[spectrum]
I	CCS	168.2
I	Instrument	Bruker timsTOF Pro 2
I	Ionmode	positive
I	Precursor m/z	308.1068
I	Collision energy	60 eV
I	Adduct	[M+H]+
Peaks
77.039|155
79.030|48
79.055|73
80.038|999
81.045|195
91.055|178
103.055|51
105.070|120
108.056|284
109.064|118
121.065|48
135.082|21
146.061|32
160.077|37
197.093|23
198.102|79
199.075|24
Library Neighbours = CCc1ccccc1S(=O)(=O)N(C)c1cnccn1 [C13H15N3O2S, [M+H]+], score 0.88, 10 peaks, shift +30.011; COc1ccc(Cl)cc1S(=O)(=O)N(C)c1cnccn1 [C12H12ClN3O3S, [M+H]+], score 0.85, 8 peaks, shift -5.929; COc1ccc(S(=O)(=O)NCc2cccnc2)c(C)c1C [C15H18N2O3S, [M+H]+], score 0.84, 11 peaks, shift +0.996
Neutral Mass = 307.0991
Candidate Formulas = C14H17N3O3S (+1.5 ppm), C9H12F3N7O2 (-3.0 ppm), C10H17N3O8 (-6.6 ppm), C14H17F4NS (-7.4 ppm), C12H16F3N3OS (+9.5 ppm); 46 CHNOPSFCl formulas within 10 ppm
Formula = C14H17N3O3S
Fragments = 121.065 C8H9O+, 108.056 C5H6N3+, 105.070 C8H9+, 103.055 C8H7+, 91.055 C7H7+, 80.038 C4H4N2+, 79.030 C4H3N2+, 77.039 C6H5+
Smiles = COc1cc(C)cc(C)c1S(=O)(=O)N(C)c1cnccn1
Name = 2-methoxy-N,4,6-trimethyl-N-(pyrazin-2-yl)benzene-1-sulfonamide
